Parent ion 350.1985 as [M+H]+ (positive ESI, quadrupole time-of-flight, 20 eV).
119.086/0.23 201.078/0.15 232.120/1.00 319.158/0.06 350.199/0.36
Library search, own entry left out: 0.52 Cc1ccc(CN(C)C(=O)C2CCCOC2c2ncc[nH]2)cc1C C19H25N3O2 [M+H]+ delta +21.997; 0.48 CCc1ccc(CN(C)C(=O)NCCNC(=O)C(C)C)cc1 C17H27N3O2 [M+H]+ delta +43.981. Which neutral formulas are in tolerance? C9H26ClF2N9O (-1.3 ppm), C20H23N5O (+2.8 ppm), C9H25F2N7O5 (+7.7 ppm); 27 CHNOPSFCl formulas within 10 ppm. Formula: C20H23N5O. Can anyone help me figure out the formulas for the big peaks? 319.158 C19H19N4O+, 232.120 C11H14N5O+, 201.078 C10H9N4O+, 119.086 C9H11+. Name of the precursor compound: 1-methyl-1-[1-(4-methylphenyl)ethyl]-3-{1-[(pyridin-2-yl)methyl]-1H-pyrazol-3-yl}urea. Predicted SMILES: Cc1ccc(C(C)N(C)C(=O)Nc2ccn(Cc3ccccn3)n2)cc1.
